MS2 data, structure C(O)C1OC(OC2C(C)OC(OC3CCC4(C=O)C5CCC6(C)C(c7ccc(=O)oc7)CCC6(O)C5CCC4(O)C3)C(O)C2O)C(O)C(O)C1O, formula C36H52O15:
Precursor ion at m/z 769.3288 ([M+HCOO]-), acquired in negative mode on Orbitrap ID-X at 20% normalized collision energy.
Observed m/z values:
89.0241; 20 C3H5O3- / 101.0241; 34 C4H5O3- / 145.0503; 70 C6H9O4- / 161.0453; 15 C6H9O5- / 179.0556; 79 C6H11O6- / 247.0809; 22 C10H15O7- / 325.1102; 10 / 723.3219; 100 C36H51O15-
